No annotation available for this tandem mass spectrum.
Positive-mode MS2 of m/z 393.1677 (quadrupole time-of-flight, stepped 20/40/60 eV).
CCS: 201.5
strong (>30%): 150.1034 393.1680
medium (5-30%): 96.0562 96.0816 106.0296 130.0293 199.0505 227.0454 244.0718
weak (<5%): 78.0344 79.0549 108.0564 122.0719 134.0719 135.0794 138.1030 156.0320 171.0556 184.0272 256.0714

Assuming [M+H]+, what neutral mass results? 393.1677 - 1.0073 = 392.1604 Da.
Candidates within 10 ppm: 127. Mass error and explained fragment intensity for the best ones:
C17H21FN6O4 -1.0 ppm, 100%
C12H22ClFN10O2 +1.1 ppm, 100%
C11H22FN10O3P +1.6 ppm, 100%
C20H20N6O3 +1.9 ppm, 100%
C18H25N4O4P -2.3 ppm, 100%
Fragment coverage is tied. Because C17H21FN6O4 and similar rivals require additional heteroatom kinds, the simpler C20H20N6O3 is chosen (+1.9 ppm; RDBE 14).
What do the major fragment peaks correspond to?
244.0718 C12H10N3O3+, loss of C8H11N3
227.0454 C12H7N2O3+, loss of C8H14N4
199.0505 C11H7N2O2+, loss of C9H14N4O
150.1034 C8H12N3+, loss of C12H9N3O3
138.1030 C7H12N3+, loss of C13H9N3O3
96.0562 C4H6N3+, loss of C16H15N3O3
Pieces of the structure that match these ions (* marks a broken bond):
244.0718 *NC(=O)c1cc(-c2ccco2)nc2onc(C)c12
227.0454 *C(=O)c1cc(-c2ccco2)nc2onc(C)c12
199.0505 *c1cc(-c2ccco2)nc2onc(C)c12
150.1034 *Cc1nnc2n1CCCCC2
This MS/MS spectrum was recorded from Cc1noc2nc(-c3ccco3)cc(C(=O)NCc3nnc4n3CCCCC4)c12, which has the formula C20H20N6O3.
